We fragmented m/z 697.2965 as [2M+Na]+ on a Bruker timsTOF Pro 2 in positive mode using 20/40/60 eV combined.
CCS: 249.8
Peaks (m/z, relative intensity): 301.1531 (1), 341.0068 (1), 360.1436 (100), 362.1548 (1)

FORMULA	C18H19N5O2
PRECURSOR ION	C36H38N10NaO4+
FRAGMENTS	360.1436 C18H19N5NaO2+
